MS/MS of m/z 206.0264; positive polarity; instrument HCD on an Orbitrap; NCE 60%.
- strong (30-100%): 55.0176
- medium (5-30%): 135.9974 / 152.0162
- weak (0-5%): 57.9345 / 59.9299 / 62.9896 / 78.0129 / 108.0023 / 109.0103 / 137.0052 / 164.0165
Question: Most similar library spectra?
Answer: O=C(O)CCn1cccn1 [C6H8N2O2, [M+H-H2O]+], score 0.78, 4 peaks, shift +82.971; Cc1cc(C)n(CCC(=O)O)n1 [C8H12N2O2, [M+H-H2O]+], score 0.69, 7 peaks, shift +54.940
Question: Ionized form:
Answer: [M+H-H2O]+
Question: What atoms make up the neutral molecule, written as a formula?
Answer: C10H9NO3S
Question: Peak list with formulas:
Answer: 152.0162 C7H6NOS+, 55.0176 C3H3O+
Question: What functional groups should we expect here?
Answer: carboxylic acid, benzene ring
Question: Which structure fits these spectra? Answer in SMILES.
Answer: O=C(O)CCn1sc2ccccc2c1=O
